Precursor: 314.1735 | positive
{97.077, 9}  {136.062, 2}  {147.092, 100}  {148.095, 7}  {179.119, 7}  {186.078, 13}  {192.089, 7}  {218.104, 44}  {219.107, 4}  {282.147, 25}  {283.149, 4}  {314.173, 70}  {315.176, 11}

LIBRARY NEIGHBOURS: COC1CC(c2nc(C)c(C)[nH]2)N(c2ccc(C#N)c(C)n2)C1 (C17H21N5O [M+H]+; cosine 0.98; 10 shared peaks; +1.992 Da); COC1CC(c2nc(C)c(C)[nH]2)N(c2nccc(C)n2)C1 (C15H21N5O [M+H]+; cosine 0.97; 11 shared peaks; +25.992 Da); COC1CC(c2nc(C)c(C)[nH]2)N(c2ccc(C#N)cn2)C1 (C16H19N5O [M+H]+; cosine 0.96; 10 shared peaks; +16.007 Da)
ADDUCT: [M+H]+
FORMULA: C15H19N7O
FRAGMENTS: 282.147 C14H16N7+; 218.104 C10H12N5O+; 147.092 C9H11N2+
SMILES: COC1CC(c2nc(C)c(C)[nH]2)N(c2ncnc3nc[nH]c23)C1
INSTRUMENT: Bruker timsTOF Pro 2
COLLISION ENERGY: 20 eV
CCS: 174.1
